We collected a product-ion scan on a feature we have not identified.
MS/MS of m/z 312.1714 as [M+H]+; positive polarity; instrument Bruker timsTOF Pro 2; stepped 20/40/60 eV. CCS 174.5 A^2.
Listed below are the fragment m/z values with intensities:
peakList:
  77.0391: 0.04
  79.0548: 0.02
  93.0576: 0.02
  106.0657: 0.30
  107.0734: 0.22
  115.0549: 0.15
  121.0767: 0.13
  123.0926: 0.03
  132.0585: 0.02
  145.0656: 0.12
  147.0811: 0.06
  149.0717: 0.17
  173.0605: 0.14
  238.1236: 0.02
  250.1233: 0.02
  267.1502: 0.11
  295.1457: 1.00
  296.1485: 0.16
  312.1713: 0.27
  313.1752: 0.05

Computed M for [M+H]+: 312.1714 - 1.0073 = 311.1641
A 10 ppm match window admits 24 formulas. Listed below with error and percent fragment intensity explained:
C11H21N9S +0.2 ppm, 73%
C15H22FN3O3 -1.3 ppm, 82%
C18H21N3O2 +2.4 ppm, 92%
C8H19F2N9O2 +3.7 ppm, 69%
C13H22ClN7 +5.1 ppm, 88%
Unlike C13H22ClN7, C18H21N3O2 can explain m/z 267.1502, namely as C17H19N2O+.
Chosen: C18H21N3O2. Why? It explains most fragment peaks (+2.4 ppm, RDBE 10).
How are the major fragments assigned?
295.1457 C18H19N2O2+, loss of ammonia (H3N)
173.0605 C11H9O2+, loss of C7H13N3
149.0717 C8H9N2O+, loss of C10H13NO
121.0767 C7H9N2+, loss of C11H13NO2
115.0549 C9H7+, loss of C9H15N3O2
107.0734 C7H9N+, loss of C11H13N2O2
106.0657 C7H8N+, loss of C11H14N2O2
Which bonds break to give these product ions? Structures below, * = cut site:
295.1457 *C1(C(=O)NCc2ccc(C)nc2)CCc2c(OC)cccc21
173.0605 *C(=O)C1(*)CCc2c(OC)cccc21
149.0717 *C(=O)NCc1ccc(C)nc1
121.0767 *NCc1ccc(C)nc1
Conclusion: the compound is COc1cccc2c1CCC2(N)C(=O)NCc1ccc(C)nc1, formula C18H21N3O2.
